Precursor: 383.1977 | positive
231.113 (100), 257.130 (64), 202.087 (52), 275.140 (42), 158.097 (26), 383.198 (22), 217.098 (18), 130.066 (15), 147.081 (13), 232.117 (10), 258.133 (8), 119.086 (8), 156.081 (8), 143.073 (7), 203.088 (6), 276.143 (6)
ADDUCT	[M+H]+
CANDIDATE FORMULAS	C20H31O5P (-1.3 ppm), C22H26N2O4 (+3.1 ppm), C17H32F2N2OS2 (-5.2 ppm), C15H31FN4O2S2 (+8.3 ppm); 70 CHNOPSFCl formulas within 10 ppm
FORMULA	C22H26N2O4
PRECURSOR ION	C22H27N2O4+
RDBE	11
NAME	3-{2-[2-hydroxy-3-(2-methylphenoxy)propyl]-1,2,3,4-tetrahydroisoquinolin-5-yl}-1,3-oxazolidin-2-one
SMILES	Cc1ccccc1OCC(O)CN1CCc2c(cccc2N2CCOC2=O)C1
INSTRUMENT	Bruker timsTOF Pro 2
COLLISION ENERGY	40 eV
CCS	192.2
